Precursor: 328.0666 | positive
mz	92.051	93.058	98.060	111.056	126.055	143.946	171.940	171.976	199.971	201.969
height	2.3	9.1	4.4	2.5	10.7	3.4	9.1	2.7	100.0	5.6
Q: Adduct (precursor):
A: [M+H]+
Q: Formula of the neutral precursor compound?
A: C13H18BrN3O2
Q: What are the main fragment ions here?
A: 199.971 C7H7BrNO+, 126.055 C6H8NO2+, 93.058 C6H7N+
Q: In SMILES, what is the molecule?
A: n1(CC)cc(Br)cc1C(=O)N1CCOC2CNCC21
Q: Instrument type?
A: Bruker timsTOF Pro 2
Q: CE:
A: 40 eV
Q: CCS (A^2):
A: 169.3
